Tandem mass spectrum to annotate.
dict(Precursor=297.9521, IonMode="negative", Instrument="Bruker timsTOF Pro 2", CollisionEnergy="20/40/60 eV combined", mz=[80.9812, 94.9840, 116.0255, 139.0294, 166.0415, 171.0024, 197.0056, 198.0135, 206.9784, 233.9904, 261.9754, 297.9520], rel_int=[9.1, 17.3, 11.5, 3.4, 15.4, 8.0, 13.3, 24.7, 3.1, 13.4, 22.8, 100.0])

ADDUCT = [M-H]-
FORMULA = C10H6ClN3O2S2
SMILES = N#Cc1ccnc(NS(=O)(=O)c2ccc(Cl)s2)c1
